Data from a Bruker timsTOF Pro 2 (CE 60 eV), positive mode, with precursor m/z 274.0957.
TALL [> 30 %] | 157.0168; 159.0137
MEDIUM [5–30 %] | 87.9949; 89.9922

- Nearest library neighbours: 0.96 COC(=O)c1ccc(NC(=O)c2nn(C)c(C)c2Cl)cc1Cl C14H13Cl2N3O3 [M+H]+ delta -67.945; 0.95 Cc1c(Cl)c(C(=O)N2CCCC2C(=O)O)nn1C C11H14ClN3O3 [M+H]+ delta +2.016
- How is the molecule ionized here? [M+H]+
- Which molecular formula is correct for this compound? C11H16ClN3O3
- Which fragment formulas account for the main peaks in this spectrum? 157.0168 C6H6ClN2O+
- Can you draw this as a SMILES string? c1(C(=O)NC(C(=O)O)C(C)C)nn(C)c(C)c1Cl
